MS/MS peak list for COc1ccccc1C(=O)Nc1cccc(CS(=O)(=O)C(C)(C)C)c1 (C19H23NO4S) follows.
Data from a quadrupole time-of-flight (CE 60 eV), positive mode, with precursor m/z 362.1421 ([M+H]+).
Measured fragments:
MZ = 77.0396,79.0557,92.0267,132.0450,135.0446,197.0844,207.0690,208.0764
Height = 12,3,2,6,100,4,3,3
ann = C6H5+,C6H7+,C6H4O+,C8H6NO+,C8H7O2+,-,-,C14H10NO+
CCS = 186.7
